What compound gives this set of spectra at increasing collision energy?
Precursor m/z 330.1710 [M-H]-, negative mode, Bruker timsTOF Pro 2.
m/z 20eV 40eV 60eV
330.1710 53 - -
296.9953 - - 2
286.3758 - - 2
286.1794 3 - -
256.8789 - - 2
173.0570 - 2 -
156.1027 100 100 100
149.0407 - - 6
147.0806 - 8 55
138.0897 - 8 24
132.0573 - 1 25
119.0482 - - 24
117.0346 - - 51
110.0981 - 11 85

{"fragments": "156.1027 C8H14NO2-, 147.0806 C10H11O-, 132.0573 C9H8O-, 117.0346 C8H5O-, 110.0981 C7H12N-", "formula": "C19H25NO4", "smiles": "O=C(O)CCC1CCCCN1C(=O)CC1CCOc2ccccc21"}
